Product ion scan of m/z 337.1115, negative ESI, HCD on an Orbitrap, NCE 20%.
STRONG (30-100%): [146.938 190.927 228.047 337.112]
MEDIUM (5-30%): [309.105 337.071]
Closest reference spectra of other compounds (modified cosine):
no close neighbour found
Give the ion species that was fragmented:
[M-H]-
Which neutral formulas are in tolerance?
C17H22O5S (-0.1 ppm), C11H15FN10S (+0.6 ppm), C18H15FN4O2 (+2.6 ppm), C10H14N10O4 (-3.5 ppm), C10H19F5N4OS (-3.5 ppm); 37 CHNOPSFCl formulas within 5 ppm
From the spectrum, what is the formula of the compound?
C18H15FN4O2
Determine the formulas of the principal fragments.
309.105 C18H14FN2O2-
What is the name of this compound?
5-(3,4-DIMETHYLPHENYL)-1-(4-FLUOROPHENYL)-1H,3AH,4H,5H,6H,6AH-PYRROLO[3,4-D][1,2,3]TRIAZOLE-4,6-DIONE
Report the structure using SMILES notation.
Cc1ccc(N2C(=O)C3N=NN(c4ccc(F)cc4)C3C2=O)cc1C
